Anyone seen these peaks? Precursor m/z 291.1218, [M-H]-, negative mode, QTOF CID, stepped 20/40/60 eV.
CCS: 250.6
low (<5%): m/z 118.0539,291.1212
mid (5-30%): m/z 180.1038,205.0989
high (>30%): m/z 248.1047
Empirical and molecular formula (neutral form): C12H16N6O3
Fragmentation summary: 205.0989 C11H13N2O2-, 180.1038 C10H14NO2-
Going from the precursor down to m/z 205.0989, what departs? CH2N4O
Any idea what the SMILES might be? CCCc1c(C(=O)Nc2nnn[nH]2)[nH]c(C)c1C(=O)OC
